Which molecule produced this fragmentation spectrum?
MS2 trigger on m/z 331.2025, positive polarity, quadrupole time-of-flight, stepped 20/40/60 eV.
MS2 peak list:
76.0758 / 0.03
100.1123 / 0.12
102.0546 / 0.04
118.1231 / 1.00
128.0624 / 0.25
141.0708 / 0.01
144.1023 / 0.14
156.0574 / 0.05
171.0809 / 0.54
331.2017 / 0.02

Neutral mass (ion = [M+H]+): 331.2025 - 1.0073 = 330.1952 Da.
My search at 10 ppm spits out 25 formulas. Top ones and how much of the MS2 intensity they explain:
C11H28ClFN6O2 +1.8 ppm, 78%
C10H28FN6O3P +2.3 ppm, 85%
C19H26N2O3 +2.7 ppm, 98%
C12H23FN8O2 +7.3 ppm, 73%
C14H24F2N6O -8.3 ppm, 66%
Top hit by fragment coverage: C19H26N2O3 [+2.7 ppm, RDBE 8]
Which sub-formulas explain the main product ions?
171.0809 C12H11O+, loss of C7H16N2O2
156.0574 C11H8O+, loss of C8H19N2O2
144.1023 C7H14NO2+, loss of C12H13NO
128.0624 C10H8+, loss of C9H19N2O3
118.1231 C6H16NO+, loss of C13H11NO2
102.0546 C4H8NO2+, loss of C15H19NO
100.1123 C6H14N+, loss of C13H13NO3
76.0758 C3H10NO+, loss of C16H17NO2
Likely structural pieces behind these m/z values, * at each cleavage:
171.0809 *Cc1ccc2cc(OC)ccc2c1
156.0574 *c1ccc2cc(OC)ccc2c1
144.1023 *C(=O)N(CC(C)O)C(C)C
128.0624 *c1ccc2cc(*)ccc2c1
Name: 3-(2-hydroxypropyl)-1-[(6-methoxynaphthalen-2-yl)methyl]-3-(propan-2-yl)urea; Formula: C19H26N2O3; SMILES: COc1ccc2cc(CNC(=O)N(CC(C)O)C(C)C)ccc2c1
Stereochemistry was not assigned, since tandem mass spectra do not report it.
